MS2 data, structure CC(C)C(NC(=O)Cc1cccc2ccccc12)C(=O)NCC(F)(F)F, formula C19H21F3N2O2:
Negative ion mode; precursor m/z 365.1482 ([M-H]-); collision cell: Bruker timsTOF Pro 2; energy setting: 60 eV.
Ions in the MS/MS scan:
       m/z         RA      label
   65.9988         44
   68.9960       1000       CF3-
   86.0053         72    C3HFNO-
  109.0764        159    C6H9N2-
  109.0805         24
  110.0610         52    C6H8NO-
  125.0714        102   C6H9N2O-
  137.0723        143   C7H9N2O-
  141.0713        479     C11H9-
  157.0778         54 C7H10FN2O-
  160.0096         60 C5H2F2N2O2-
  177.0843        166 C7H11F2N2O-
  180.0140         48
  197.0906        260 C7H12F3N2O-
CCS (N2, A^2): 183.5
